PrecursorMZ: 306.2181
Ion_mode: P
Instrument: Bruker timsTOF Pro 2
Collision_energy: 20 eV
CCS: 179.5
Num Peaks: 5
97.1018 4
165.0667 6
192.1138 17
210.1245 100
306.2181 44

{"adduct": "[M+H]+", "formula": "C17H27N3O2", "rdbe": "6", "groups": "amide, pyridine", "smiles": "CC1CCCCC1OCCNc1ccc(C(=O)N(C)C)cn1"}
